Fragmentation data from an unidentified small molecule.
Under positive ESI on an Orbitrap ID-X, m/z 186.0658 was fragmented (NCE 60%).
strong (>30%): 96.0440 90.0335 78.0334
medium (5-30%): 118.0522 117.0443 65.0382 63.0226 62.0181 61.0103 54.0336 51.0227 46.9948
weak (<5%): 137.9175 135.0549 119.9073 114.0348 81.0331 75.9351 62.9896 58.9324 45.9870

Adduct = [M+H-H2O]+
Formula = C10H9N3O2
Smiles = O=C(O)c1cc(C)n(-c2ccccn2)n1
